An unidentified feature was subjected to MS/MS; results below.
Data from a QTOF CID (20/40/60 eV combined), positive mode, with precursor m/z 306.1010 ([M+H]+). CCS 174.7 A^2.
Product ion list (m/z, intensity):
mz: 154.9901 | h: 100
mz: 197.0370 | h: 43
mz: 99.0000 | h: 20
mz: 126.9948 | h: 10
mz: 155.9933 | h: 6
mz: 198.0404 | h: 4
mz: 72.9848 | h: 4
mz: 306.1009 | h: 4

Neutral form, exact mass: 305.0931. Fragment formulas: 197.0370 C10H10ClO2+; 154.9901 C7H4ClO2+; 99.0000 C5H4Cl+. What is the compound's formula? C15H16ClN3O2. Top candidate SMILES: c1cnnc(CNC(=O)c2ccc(OC(C)C)cc2Cl)c1.
